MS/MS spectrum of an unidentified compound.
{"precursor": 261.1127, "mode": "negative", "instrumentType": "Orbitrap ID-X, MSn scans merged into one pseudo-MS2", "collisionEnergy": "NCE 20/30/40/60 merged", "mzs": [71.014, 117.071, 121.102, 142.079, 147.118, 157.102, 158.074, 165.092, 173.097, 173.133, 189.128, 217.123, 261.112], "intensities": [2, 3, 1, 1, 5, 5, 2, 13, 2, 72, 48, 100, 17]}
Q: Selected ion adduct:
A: [M-H]-
Q: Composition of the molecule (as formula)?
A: C15H18O4
Q: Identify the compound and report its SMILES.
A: C=C1C(=O)OCC2C(C(=O)O)=CC3CC(C)(C)CC132
Q: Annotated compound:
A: pentalenolactone E
